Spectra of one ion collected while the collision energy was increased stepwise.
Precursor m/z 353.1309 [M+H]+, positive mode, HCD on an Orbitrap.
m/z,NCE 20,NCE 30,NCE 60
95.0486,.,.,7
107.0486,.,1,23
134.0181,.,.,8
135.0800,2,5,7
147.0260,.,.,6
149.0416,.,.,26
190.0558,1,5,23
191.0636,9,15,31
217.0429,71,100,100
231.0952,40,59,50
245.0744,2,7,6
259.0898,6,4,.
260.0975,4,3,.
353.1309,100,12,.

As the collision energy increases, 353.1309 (C20H21N2O2S+) gives way to 217.0429 (C11H9N2OS+) as the dominant ion.
fragments: 231.0952 C13H15N2S+; 217.0429 C11H9N2OS+; 191.0636 C10H11N2S+; 190.0558 C10H10N2S+; 107.0486 C7H7O+
formula: C20H20N2O2S
smiles: CCC(Oc1ccccc1)C(=O)Nc1nc(-c2ccccc2)c(C)s1
name: N-(5-methyl-4-phenyl-1,3-thiazol-2-yl)-2-phenoxybutanamide
